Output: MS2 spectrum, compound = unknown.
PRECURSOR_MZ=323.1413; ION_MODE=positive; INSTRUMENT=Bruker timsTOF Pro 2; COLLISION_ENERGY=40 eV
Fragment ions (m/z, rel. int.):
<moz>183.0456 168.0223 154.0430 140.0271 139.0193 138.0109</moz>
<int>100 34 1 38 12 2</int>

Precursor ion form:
[M+H]+
Neutral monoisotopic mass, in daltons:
322.1329
Determine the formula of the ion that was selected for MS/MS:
C16H20FN2O4+
Assigned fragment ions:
183.0456 C9H8FO3+, 140.0271 C7H5FO2+, 139.0193 C7H4FO2+
m/z 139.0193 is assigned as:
C7H4FO2+
Proposed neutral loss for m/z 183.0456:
C7H12N2O
Molecular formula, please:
C16H19FN2O4
Determine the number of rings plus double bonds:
8
Which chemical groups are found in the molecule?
amide; lactam; methoxy; benzene ring; piperidine; aryl fluoride
Annotation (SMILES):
COc1ccc(F)c(C(=O)N2CCCC3C(=O)NCC32)c1OC
